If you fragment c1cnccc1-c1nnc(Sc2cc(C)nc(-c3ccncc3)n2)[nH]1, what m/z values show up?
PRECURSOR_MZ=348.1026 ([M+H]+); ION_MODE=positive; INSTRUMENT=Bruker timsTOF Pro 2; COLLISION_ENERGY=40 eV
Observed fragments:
105.0453:100 123.0145:34 171.0774:25 203.0516:43 216.0597:35 261.1141:25 289.1212:36 348.1031:83
CCS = 191.1
